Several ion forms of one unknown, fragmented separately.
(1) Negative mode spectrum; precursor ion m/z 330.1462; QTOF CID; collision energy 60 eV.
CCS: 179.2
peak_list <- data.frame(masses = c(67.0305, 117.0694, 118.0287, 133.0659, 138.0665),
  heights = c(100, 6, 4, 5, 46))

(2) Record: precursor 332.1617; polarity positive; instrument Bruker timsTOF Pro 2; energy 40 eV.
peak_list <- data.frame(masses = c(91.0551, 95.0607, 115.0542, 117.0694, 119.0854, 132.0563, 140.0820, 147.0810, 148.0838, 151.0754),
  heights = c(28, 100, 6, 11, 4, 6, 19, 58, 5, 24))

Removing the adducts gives 331.1535 from 330.1462 as [M-H]-, 331.1544 from 332.1617 as [M+H]+.
Formula: C17H21N3O4
Fragments: from the [M+H]+ precursor, 151.0754 C9H11O2+; 147.0810 C10H11O+; 140.0820 C6H10N3O+; 95.0607 C5H7N2+; 91.0551 C7H7+
Smiles: COc1cccc(C(C)(CC(=O)O)NC(=O)C(C)n2cccn2)c1
